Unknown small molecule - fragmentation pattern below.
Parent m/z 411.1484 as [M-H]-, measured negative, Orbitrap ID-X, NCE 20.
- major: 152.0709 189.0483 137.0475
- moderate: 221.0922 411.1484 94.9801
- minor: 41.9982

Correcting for [M-H]-, the parent compound comes out at 411.1484 + 1.0073 = 412.1557 Da.
Candidate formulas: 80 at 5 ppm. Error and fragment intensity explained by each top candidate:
C15H25N8O2PS -0.5 ppm, 100%
C11H22F2N10O3S -2.0 ppm, 100%
C21H24N4O3S -3.0 ppm, 100%
Tie-break: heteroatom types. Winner C21H24N4O3S (-3.0 ppm, RDBE 12); runner-up C15H25N8O2PS needs more element kinds.
Assigned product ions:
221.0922 C11H13N2O3-, loss of C10H10N2S
189.0483 C10H9N2S-, loss of C11H14N2O3
Cleavage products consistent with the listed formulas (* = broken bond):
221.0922 *CCNC(=O)Nc1cccc(OC)c1OC
189.0483 *n1nc(-c2ccsc2)cc1C1CC1
The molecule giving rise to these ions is COc1cccc(NC(=O)NCCn2nc(-c3ccsc3)cc2C2CC2)c1OC (C21H24N4O3S).
